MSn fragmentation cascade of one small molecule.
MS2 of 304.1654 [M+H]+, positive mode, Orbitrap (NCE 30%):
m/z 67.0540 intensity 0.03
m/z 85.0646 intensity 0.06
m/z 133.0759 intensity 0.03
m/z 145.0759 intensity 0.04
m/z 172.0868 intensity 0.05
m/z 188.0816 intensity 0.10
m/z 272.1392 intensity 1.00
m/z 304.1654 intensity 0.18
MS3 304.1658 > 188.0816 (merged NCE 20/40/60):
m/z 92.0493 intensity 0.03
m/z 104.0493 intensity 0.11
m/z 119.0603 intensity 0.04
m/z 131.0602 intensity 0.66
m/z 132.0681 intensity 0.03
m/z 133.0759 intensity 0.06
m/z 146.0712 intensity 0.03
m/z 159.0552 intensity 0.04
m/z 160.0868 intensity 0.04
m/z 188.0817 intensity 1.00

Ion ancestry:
C16H22N3O3+ -(C6H12O2)-> C10H10N3O+
{"formula": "C16H21N3O3", "smiles": "C(=O)(Cn1c(COC)nc2ccccc21)NCC1CCCO1"}
